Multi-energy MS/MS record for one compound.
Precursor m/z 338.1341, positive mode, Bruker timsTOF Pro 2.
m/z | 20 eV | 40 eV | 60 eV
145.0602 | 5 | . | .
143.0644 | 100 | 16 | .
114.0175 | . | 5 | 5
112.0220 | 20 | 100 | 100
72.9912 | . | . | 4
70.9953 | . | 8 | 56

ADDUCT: [M+H]+
FRAGMENTS: 112.0220 C5H6NS+
FORMULA: C16H20FN3O2S
SMILES: c1(C)nc(CN(C)C(=O)NC(C)COc2ccccc2F)cs1
